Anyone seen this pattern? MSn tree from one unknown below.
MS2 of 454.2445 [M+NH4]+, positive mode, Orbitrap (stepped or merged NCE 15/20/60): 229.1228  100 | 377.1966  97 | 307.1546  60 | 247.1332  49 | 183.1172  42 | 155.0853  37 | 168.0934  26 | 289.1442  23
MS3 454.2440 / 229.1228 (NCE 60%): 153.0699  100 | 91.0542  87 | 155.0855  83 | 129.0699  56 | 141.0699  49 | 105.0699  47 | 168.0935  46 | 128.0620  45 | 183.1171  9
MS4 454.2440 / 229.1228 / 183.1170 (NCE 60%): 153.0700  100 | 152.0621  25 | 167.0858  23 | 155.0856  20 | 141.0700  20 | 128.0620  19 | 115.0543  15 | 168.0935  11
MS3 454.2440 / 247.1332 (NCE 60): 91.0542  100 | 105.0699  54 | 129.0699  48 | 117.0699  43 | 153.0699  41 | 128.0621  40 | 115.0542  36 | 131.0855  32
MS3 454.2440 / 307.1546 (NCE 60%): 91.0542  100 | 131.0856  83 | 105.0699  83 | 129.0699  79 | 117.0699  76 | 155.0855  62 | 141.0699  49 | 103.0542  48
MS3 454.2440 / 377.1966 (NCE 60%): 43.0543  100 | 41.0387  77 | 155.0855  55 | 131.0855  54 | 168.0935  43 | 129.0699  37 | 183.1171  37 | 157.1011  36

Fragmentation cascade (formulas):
C23H36NO8+, minus C8H19NO6 gives C15H17O2+, minus CH2O2 gives C14H15+
C23H36NO8+, minus C8H17NO5 gives C15H19O3+
C23H36NO8+, minus C6H13NO3 gives C17H23O5+
C23H36NO8+, minus C2H7NO2 gives C21H29O6+
1. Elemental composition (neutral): C23H32O8
2. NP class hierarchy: Terpenoids / Sesquiterpenoids / Germacrane sesquiterpenoids
3. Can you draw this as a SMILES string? C=C1C(=O)OC2CC(COC(=O)C(C)C)=C(C(C)CCCOC(C)=O)C(OC(C)=O)C12
4. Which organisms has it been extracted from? Eriophyllum lanatum
